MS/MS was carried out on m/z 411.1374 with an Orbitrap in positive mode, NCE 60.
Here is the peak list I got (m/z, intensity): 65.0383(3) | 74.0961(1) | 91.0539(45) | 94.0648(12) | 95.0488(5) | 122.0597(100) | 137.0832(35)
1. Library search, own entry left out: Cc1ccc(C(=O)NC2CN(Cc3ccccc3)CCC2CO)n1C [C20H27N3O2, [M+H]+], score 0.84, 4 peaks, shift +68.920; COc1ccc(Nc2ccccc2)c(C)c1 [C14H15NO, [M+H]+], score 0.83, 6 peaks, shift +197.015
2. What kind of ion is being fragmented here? [M+H]+
3. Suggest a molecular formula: C22H22N2O4S
4. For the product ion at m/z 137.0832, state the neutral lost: C14H12NO3S
5. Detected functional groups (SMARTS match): amide, methoxy, aniline nitrogen, sulfonamide, benzene ring
6. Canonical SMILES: c1cc(S(=O)(=O)N(C)c2ccccc2OC)ccc1C(=O)NCc1ccccc1
